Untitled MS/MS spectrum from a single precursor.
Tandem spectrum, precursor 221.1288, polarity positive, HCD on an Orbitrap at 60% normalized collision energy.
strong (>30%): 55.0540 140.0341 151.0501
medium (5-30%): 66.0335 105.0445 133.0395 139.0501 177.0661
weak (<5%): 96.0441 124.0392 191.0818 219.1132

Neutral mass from [M+H]+: 221.1288 - 1.0073 = 220.1215 Da.
Formula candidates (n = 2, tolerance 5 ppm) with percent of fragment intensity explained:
C12H16N2O2 +1.6 ppm, 88%
C9H17FN2O3 -3.6 ppm, 36%
The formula C12H16N2O2 best accounts for the observed fragments, at +1.6 ppm and RDBE 6.
Can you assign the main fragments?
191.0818 C10H11N2O2+, loss of C2H6
177.0661 C9H9N2O2+, loss of C3H8
151.0501 C7H7N2O2+, loss of C5H10
139.0501 C6H7N2O2+, loss of C6H10
133.0395 C7H5N2O+, loss of C5H12O
105.0445 C6H5N2+, loss of C6H12O2
55.0540 C4H7+, loss of C8H10N2O2
Substructures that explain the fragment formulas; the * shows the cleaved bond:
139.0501 *N(*)c1cc(C(=O)O)ccn1
Conclusion: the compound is CC1CCCN(c2cc(C(=O)O)ccn2)C1, formula C12H16N2O2.
